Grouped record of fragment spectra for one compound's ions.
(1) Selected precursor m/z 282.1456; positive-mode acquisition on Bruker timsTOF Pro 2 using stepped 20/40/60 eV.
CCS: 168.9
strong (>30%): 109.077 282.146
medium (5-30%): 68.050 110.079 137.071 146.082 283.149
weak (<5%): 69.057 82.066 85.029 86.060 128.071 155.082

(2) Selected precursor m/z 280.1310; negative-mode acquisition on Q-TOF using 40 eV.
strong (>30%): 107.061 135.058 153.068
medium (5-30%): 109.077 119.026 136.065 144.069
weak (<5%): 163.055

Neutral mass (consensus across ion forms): 281.1383 from 282.1456 as [M+H]+, 281.1383 from 280.1310 as [M-H]-
Which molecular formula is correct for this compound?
C13H19N3O4
What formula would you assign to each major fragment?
from the [M-H]- precursor, 144.069 C6H10NO3-; 136.065 C7H8N2O-; 135.058 C7H7N2O-; 109.077 C6H9N2-; 107.061 C6H7N2-
Propose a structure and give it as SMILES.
Cc1n[nH]c(C)c1CC(=O)N1CCOC(CC(=O)O)C1
